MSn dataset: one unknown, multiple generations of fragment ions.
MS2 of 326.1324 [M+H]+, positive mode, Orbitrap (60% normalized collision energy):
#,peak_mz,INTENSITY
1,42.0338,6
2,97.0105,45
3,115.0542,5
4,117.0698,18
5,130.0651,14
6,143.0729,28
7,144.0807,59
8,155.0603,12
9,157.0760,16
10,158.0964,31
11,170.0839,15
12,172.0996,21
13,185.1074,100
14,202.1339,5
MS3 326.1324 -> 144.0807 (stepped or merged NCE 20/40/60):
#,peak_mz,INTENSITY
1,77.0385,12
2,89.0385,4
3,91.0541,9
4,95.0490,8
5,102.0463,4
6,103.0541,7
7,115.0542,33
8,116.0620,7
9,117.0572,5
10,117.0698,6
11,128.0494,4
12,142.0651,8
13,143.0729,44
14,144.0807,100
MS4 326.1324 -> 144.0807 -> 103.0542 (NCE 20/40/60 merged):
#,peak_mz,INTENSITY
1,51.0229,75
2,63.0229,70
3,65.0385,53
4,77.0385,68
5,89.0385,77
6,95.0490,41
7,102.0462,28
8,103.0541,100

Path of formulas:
C18H20N3OS+ -(C8H10N2OS)-> C10H10N+ -(C2H3N)-> C8H7+
{"formula": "C18H19N3OS", "smiles": "Cn1cc(-c2ccc(CCNC(=O)Cc3ccsc3)cc2)cn1"}
